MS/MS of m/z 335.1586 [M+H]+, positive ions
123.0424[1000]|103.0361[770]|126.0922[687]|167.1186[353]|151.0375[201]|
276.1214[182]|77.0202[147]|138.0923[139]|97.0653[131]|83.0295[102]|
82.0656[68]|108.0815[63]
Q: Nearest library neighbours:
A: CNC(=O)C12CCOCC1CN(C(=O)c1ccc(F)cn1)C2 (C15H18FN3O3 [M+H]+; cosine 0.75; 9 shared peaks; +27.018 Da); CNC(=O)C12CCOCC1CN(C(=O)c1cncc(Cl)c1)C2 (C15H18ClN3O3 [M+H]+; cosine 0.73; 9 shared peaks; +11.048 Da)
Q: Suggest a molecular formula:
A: C15H21F3N2O3
Q: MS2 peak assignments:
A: 126.0922 C7H12NO+, 123.0424 C5H6F3+, 103.0361 C5H5F2+
Q: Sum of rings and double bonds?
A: 5
Q: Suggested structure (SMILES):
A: CNC(=O)C12CCOCC1CN(C(=O)C1(C(F)(F)F)CCC1)C2
Q: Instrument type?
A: Bruker timsTOF Pro 2
Q: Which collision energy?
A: 40 eV
Q: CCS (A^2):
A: 167.2
